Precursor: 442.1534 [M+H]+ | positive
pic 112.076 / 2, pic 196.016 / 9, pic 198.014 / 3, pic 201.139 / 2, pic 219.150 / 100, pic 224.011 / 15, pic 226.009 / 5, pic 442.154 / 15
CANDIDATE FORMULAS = C23H24ClN3O4 (+1.3 ppm), C10H26ClF2N9O4S (-5.4 ppm), C20H24FNO9 (+5.9 ppm), C13H27F3N3O8P (-6.0 ppm), C15H25ClFN5O7 (+7.9 ppm); 221 CHNOPSFCl formulas within 10 ppm
FORMULA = C23H24ClN3O4
RDBE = 13
SMILES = O=C(NCc1ccccc1)C1CCN(C(=O)CN2C(=O)COc3ccc(Cl)cc32)CC1
INSTRUMENT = Bruker timsTOF Pro 2
COLLISION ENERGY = 20 eV
CCS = 198.5
